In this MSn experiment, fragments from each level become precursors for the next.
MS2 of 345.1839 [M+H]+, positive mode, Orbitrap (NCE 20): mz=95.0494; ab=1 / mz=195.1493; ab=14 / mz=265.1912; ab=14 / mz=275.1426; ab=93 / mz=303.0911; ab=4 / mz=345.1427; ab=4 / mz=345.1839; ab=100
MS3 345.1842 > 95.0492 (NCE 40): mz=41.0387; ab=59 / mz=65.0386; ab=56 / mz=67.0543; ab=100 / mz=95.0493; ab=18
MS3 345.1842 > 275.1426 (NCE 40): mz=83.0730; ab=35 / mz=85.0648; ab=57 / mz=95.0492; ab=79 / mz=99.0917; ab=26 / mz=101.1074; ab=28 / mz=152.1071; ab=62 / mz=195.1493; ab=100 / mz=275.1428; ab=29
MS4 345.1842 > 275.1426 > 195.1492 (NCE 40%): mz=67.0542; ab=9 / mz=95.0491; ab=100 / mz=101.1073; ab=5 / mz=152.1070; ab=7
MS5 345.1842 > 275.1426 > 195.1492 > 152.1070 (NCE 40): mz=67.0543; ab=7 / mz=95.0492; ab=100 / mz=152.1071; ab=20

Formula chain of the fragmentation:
C16H29N2O4S+ -(C10H22N2O3S)-> C6H7O+
C16H29N2O4S+ -(C4H6O)-> C12H23N2O3S+ -(CH4O2S)-> C11H19N2O+ -(C2H5N)-> C9H14NO+
Question: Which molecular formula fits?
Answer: C16H28N2O4S
Question: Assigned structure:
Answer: CC(C)C(=O)N1CCCN(C(=O)C2(S(C)(=O)=O)CCCC2)CC1
